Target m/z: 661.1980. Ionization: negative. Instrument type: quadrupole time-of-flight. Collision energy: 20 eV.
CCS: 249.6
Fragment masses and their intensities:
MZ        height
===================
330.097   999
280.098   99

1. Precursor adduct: [2M-H]-
2. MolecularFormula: C15H16F3NO4
